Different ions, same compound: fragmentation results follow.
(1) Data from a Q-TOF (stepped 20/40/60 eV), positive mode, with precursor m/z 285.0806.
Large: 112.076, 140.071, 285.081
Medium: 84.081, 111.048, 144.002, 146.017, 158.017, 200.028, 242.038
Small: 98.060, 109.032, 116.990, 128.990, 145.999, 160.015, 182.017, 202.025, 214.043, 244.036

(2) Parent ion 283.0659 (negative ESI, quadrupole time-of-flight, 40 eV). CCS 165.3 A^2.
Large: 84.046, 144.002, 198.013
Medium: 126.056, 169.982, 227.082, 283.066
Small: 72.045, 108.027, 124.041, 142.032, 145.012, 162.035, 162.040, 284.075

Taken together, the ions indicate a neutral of 284.0733 from 285.0806 as [M+H]+, 284.0732 from 283.0659 as [M-H]-.
1. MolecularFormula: C13H14ClFN2O2
2. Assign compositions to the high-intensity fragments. from the [M+H]+ precursor, 242.038 C11H10ClFNO2+, 200.028 C9H8ClFNO+, 140.071 C7H10NO2+, 112.076 C6H10NO+, 84.081 C5H10N+
3. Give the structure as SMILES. CN1CC(C(=O)Nc2ccc(F)c(Cl)c2)CCC1=O
